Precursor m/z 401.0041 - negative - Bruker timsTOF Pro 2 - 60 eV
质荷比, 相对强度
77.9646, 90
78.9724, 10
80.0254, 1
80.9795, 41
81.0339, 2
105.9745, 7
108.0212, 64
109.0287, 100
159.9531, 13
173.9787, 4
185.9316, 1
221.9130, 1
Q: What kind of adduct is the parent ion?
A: [M-H]-
Q: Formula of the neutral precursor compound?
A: C15H15ClN2O5S2
Q: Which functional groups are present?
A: amide; sulfonamide; benzene ring; thiophene; aryl chloride
Q: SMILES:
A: CN(CC1COc2ccccc2O1)C(=O)c1cc(Cl)sc1S(N)(=O)=O
